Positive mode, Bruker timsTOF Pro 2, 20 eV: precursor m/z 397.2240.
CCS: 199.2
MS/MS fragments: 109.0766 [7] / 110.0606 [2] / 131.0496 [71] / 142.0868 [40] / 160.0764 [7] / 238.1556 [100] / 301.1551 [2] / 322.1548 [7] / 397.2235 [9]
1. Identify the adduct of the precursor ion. [M+H]+
2. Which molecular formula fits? C22H28N4O3
3. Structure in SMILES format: COCCN1C(=O)CC(CNCc2cc3ccccc3o2)C1c1cnn(C)c1C
